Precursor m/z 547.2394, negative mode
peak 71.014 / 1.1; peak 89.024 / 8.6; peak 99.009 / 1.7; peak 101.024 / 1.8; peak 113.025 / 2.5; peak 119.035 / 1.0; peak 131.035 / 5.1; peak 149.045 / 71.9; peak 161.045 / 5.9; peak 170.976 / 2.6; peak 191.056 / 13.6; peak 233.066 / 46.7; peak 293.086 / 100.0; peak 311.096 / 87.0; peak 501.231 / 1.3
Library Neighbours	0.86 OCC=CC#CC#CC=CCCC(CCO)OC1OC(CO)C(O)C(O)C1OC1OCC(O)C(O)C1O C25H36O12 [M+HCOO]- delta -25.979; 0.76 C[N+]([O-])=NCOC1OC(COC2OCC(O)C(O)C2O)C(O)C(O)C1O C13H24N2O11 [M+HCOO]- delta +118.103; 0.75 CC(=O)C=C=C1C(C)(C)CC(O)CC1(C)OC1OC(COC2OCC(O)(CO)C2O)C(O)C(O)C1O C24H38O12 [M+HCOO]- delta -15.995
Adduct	[M+HCOO]-
Candidate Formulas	C24H38O11 (-0.4 ppm), C18H34N10O5S (-4.5 ppm), C20H34N6O9 (+4.9 ppm); 118 CHNOPSFCl formulas within 5 ppm
Formula	C24H38O11
Diagnostic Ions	113.025 = hexuronic-acid or hexose ring fragment
Class	Fatty acyl glycosides
Np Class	Terpenoids > Apocarotenoids
Groups	ketone; alcohol; glycoside
Smiles	CC1=CC(=O)CC(C)(C)C1C=CC(C)OC1OC(CO)C(O)C(O)C1OC1OCC(O)(CO)C1O
Name	Salvionoside B
Main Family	Fabaceae
Instrument	Orbitrap ID-X
Collision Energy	NCE 15%
